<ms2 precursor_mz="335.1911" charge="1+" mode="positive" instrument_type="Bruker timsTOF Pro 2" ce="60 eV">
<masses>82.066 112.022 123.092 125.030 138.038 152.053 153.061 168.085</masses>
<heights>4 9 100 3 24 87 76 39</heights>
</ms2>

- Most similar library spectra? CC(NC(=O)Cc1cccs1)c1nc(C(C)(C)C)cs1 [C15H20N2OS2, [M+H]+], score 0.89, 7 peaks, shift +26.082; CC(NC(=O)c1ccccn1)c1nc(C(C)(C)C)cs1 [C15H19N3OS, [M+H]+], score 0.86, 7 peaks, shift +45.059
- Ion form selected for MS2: [M+H]+
- State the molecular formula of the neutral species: C17H26N4OS
- Assign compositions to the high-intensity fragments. 153.061 C8H11NS+; 152.053 C8H10NS+; 123.092 C7H11N2+
- Can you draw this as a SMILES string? Cc1nn(C)c(C)c1CC(=O)NC(C)c1nc(C(C)(C)C)cs1
